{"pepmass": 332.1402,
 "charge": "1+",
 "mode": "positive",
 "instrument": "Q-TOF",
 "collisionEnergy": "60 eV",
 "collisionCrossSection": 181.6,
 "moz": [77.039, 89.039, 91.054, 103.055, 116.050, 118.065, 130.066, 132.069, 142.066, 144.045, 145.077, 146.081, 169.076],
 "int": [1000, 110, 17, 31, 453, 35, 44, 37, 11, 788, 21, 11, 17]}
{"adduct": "[M+H]+", "candidate_formulas": "C15H20F3N3S (-0.2 ppm), C20H17N3O2 (+2.6 ppm), C13H14FN9O (+7.2 ppm), C13H22N3O5P (+9.7 ppm); 57 CHNOPSFCl formulas within 10 ppm", "formula": "C20H17N3O2", "fragments": "144.045 C9H6NO+; 132.069 C8H8N2+; 130.066 C9H8N+; 118.065 C8H8N+; 116.050 C8H6N+; 77.039 C6H5+", "diagnostic_ions": "77.039 = phenyl", "groups": "amide, benzene ring, indole", "smiles": "Cc1cc2cc(NC(=O)c3c(-c4ccccc4)noc3C)ccc2[nH]1"}
